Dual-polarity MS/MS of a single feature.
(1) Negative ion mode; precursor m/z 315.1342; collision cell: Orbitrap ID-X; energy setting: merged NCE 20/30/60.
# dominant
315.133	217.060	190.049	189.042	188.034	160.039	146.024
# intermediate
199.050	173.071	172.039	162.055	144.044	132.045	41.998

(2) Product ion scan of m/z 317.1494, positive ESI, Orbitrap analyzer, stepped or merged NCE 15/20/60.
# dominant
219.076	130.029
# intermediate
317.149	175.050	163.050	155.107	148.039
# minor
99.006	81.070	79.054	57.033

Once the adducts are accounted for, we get 316.1415 from 315.1342 as [M-H]-, 316.1421 from 317.1494 as [M+H]+.
Q: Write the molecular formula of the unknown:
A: C17H20N2O4
Q: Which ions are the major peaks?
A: from the [M-H]- precursor, 217.060 C11H9N2O3-, 189.042 C10H7NO3-, 188.034 C10H6NO3-, 160.039 C9H6NO2-, 146.024 C8H4NO2-
Q: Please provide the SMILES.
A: O=c1[nH]n(CC2COC3(CCCCC3)O2)c(=O)c2ccccc12
